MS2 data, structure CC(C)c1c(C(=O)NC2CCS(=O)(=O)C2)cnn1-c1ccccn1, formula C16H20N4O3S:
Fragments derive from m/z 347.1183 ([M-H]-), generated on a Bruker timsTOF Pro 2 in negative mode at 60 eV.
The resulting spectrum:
               M/Z Relative intensity
           63.9641                328
           78.9861                235
           92.0507                142
           92.0535                 49
           93.0463                999
           96.0456                 27
          117.0455                 32
          186.1038                 28
CCS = 187.8
